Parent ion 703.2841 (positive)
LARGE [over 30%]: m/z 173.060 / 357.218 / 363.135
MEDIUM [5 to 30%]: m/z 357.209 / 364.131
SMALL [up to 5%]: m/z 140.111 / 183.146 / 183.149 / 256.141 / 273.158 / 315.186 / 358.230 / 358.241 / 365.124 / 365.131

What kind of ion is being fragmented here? [2M+Na]+
What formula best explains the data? C16H24N2O4S
Canonical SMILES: CCOc1ccc(S(=O)(=O)N2CC3OCCN(C)C3C2)c(C)c1
MS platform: Bruker timsTOF Pro 2
Which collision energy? stepped 20/40/60 eV
Collision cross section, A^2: 271.2
